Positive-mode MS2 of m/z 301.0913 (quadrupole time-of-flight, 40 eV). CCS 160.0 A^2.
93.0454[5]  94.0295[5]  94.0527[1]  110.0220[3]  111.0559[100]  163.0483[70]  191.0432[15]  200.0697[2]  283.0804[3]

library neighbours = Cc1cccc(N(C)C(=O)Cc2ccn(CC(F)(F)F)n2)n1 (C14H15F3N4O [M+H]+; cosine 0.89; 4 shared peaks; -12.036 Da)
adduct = [M+H]+
formula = C12H11F3N4O2
precursor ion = C12H12F3N4O2+
fragments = 283.0804 C12H10F3N4O+; 191.0432 C7H6F3N2O+; 163.0483 C6H6F3N2+
smiles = O=C(Cc1ccn(CC(F)(F)F)n1)Nc1ncccc1O
